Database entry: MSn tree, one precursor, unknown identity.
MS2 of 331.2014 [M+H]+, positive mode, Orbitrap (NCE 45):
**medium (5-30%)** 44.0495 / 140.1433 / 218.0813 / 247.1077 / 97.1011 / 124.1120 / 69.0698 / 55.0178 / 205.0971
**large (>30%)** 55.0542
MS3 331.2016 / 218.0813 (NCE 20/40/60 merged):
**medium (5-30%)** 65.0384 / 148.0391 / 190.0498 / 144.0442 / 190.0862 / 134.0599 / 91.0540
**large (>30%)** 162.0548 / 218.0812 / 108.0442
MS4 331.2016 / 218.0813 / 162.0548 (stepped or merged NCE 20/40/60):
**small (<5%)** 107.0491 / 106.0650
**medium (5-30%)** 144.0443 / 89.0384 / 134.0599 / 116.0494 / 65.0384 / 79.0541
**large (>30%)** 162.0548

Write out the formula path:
C19H27N2O3+, minus C7H15N gives C12H12NO3+, minus C3H4O gives C9H8NO2+
1. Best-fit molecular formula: C19H26N2O3
2. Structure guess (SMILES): O=C1C(N2CCCCC2CC)CC(=O)N1c1ccc(OCC)cc1
